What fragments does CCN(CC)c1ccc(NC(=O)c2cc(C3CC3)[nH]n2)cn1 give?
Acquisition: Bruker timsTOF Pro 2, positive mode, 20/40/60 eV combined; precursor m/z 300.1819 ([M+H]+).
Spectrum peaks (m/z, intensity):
tall (over 30%): 256.120, 300.184
medium (5 to 30%): 122.073, 135.056, 148.052, 271.144, 272.151
